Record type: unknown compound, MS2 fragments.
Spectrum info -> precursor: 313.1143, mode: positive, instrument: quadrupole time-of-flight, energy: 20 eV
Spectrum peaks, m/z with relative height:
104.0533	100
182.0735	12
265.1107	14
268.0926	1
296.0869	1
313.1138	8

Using [M+H]+, the arithmetic 313.1143 - 1.0073 gives 312.1070 Da for M.
53 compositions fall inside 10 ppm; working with C15H21ClN2OS (+2.3 ppm; RDBE 6).
Reading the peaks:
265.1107 C14H18ClN2O+, loss of methanethiol (CH4S)
182.0735 C10H13ClN+, loss of C5H9NOS
104.0533 C4H10NS+, loss of C11H12ClNO
It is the C15H21ClN2OS compound drawn as CC1(C)CN(C(=O)C(N)CCSC)c2cccc(Cl)c21.
